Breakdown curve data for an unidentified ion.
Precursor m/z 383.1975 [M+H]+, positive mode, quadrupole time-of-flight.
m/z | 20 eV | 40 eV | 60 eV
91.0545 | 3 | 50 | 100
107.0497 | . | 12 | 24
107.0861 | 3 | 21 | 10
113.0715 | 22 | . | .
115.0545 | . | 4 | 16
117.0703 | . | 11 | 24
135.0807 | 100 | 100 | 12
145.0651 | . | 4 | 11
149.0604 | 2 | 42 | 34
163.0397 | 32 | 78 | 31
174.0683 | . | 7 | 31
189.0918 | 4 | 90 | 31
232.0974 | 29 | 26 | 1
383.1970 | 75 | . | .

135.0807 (C9H11O+) is most intense at low collision energy but is overtaken by 91.0545 (C7H7+) at high collision energy.
Fragments	232.0974 C13H14NO3+, 189.0918 C12H13O2+, 174.0683 C11H10O2+, 149.0604 C9H9O2+, 145.0651 C10H9O+, 135.0807 C9H11O+, 117.0703 C9H9+, 115.0545 C9H7+
Formula	C22H26N2O4
Smiles	c1cccc(CNC(=O)N2CCCC2c2cccc3c2OCCO3)c1OCC
